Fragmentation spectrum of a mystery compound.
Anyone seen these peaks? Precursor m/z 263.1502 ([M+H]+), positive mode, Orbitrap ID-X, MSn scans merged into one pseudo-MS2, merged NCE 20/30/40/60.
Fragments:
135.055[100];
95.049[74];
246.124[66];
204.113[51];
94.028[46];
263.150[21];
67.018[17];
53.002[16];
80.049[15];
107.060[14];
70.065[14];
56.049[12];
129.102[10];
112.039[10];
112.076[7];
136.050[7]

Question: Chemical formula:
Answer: C13H18N4O2
Question: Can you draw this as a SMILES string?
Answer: Cc1ncc(C(=O)NC2(CC(N)=O)CCC2)c(C)n1
